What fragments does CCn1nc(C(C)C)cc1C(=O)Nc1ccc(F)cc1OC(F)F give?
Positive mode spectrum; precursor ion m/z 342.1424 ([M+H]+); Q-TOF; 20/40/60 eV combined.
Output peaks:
94.0531  4 [C5H6N2+]
95.0246  3
97.0767  3 [C5H9N2+]
122.0479  8 [C6H6N2O+]
137.0717  100
139.1234  3 [C8H15N2+]
246.1043  3
342.1445  81 [C16H19F3N3O2+]
CCS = 180.1
